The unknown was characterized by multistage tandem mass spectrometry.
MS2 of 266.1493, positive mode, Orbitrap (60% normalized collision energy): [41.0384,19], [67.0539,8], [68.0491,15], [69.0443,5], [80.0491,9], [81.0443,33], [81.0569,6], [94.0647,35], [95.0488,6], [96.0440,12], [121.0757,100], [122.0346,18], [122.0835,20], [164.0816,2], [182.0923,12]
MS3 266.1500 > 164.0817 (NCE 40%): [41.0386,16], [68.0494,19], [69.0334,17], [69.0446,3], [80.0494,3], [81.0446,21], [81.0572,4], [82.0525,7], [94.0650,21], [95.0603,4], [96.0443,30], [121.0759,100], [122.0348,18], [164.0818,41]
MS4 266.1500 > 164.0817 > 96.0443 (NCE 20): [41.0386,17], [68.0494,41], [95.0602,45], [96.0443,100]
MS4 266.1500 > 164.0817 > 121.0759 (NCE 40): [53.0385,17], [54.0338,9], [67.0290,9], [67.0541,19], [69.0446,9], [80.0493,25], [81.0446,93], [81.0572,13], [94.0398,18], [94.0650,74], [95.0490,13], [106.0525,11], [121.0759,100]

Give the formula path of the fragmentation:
C13H20N3O3+ -(C5H10O2)-> C8H10N3O+ -(C3H4N2)-> C5H6NO+
C13H20N3O3+ -(C5H10O2)-> C8H10N3O+ -(CHNO)-> C7H9N2+
Which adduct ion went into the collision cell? [M+H]+. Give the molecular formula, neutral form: C13H19N3O3. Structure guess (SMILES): O=C(NOC1CCCCO1)C1CCCn2nccc21.
